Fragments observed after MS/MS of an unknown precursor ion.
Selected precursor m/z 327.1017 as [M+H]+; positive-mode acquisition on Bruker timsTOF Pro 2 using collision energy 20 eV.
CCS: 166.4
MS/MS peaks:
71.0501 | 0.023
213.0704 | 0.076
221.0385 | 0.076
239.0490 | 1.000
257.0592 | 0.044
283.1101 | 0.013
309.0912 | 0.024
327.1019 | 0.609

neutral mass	326.0936
precursor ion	C14H19N2O5S+
formula	C14H18N2O5S
groups	carboxylic acid, carbamate, piperidine, thiazole
smiles	O=C(O)c1csc(C2CCN(C(=O)OC3CCOC3)CC2)n1
